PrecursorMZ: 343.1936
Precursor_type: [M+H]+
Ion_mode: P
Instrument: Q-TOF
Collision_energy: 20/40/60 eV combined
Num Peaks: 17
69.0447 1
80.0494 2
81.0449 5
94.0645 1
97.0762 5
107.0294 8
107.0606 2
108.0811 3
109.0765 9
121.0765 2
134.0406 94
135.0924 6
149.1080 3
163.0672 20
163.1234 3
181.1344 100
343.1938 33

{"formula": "C19H23FN4O", "smiles": "CCn1cc(C2OCCCC2CNCc2ccc(C#N)c(F)c2)cn1"}
